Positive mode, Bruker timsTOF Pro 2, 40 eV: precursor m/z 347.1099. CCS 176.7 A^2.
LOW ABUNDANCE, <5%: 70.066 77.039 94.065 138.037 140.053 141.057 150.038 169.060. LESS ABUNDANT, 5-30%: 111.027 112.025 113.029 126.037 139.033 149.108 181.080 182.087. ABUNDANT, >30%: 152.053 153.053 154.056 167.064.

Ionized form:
[M+H]+
Mass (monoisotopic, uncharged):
346.1021
Which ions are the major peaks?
182.087 C9H14N2S+, 167.064 C8H11N2S+, 154.056 C7H10N2S+, 152.053 C8H10NS+, 111.027 C6H7S+
What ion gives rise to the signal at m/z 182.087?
C9H14N2S+
Neutral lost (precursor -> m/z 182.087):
C5H9O4S
Anyone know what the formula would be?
C14H22N2O4S2
Candidate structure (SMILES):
COC(=O)C(C)CS(=O)(=O)N(C)C1CCCc2nc(C)sc21
Name:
methyl 2-methyl-3-[methyl(2-methyl-4,5,6,7-tetrahydro-1,3-benzothiazol-7-yl)sulfamoyl]propanoate
